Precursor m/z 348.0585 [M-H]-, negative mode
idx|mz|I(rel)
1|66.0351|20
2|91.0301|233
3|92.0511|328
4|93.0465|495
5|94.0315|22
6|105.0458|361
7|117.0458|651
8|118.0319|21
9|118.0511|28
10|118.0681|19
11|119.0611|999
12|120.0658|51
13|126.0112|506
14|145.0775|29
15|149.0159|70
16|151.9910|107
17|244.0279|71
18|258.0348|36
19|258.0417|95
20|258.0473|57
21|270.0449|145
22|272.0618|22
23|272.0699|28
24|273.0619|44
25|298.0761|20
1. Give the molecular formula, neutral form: C16H16ClN3O2S
2. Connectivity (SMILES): O=C(Nc1cccc(Cl)c1)c1ccc(N2CCS(=O)CC2)nc1
3. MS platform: Bruker timsTOF Pro 2
4. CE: 60 eV
5. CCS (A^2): 188.4
